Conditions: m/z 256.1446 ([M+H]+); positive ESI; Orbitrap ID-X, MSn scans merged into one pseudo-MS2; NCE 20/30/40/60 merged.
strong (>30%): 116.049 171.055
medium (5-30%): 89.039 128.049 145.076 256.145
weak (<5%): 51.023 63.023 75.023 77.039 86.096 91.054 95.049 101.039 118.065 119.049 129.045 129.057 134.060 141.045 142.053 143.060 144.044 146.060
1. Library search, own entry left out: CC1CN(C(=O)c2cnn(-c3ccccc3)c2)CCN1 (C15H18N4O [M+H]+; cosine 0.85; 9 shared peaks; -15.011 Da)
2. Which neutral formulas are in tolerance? C7H19ClFN7 (-0.5 ppm), C15H17N3O (+0.6 ppm), C7H21N5O3S (+3.2 ppm), C12H18FN3O2 (-3.8 ppm)
3. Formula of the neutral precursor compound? C15H17N3O
4. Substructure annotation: urea, benzene ring, pyridine
5. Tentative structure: O=C(Nc1cnc2ccccc2c1)NC1CCCC1
